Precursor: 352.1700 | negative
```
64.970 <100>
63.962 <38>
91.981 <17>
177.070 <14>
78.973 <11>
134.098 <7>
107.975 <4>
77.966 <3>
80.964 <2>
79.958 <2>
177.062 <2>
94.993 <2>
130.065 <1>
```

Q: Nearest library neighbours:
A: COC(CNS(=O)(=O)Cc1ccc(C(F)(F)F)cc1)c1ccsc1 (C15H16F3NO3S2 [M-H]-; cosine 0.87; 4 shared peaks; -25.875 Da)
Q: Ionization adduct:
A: [M-H]-
Q: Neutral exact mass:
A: 353.1773
Q: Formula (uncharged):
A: C17H27N3O3S
Q: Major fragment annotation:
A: 177.070 C6H13N2O2S-; 91.981 CH2NO2S-; 78.973 HNO2S-; 64.970 HO2S-; 63.962 O2S-
Q: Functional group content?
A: amide; sulfonamide; benzene ring; piperidine
Q: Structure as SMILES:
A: Cc1cc(C)c(NC(=O)CNS(=O)(=O)N2CCC(C)CC2)c(C)c1
Q: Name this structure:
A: 2-{[(4-methylpiperidin-1-yl)sulfonyl]amino}-N-(2,4,6-trimethylphenyl)acetamide
Q: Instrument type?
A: Bruker timsTOF Pro 2
Q: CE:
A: 60 eV
Q: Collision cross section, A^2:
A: 191.5
